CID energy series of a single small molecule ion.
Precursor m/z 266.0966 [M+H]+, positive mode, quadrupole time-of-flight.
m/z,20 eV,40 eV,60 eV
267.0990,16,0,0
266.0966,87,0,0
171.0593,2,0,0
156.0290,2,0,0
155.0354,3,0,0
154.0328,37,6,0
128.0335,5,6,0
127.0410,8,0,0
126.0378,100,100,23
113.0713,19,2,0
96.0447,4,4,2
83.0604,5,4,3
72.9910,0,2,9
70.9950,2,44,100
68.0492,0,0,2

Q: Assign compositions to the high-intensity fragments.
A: 126.0378 C6H8NS+; 113.0713 C5H9N2O+
Q: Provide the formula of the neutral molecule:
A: C12H15N3O2S
Q: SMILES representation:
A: CCc1nc(Cc2nc(C3CCOC3)no2)cs1
Q: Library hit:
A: 5-[(2-ethyl-1,3-thiazol-4-yl)methyl]-3-(oxolan-3-yl)-1,2,4-oxadiazole
